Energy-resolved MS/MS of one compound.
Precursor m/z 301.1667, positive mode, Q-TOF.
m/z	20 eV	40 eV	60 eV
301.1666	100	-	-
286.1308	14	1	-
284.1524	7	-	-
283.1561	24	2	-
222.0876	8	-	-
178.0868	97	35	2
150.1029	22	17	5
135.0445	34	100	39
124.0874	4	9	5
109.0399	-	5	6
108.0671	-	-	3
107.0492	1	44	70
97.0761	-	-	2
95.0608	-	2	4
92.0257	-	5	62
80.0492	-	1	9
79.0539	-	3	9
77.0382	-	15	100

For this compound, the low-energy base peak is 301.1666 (C16H21N4O2+) and the high-energy base peak is 77.0382 (C6H5+).
Q: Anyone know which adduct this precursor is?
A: [M+H]+
Q: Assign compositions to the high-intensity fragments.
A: 283.1561 C16H19N4O+; 178.0868 C10H12NO2+; 150.1029 C8H12N3+; 135.0445 C8H7O2+; 107.0492 C7H7O+; 77.0382 C6H5+
Q: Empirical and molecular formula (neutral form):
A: C16H20N4O2
Q: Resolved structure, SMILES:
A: COc1cccc(C(=O)NCCNc2nc(C)cnc2C)c1
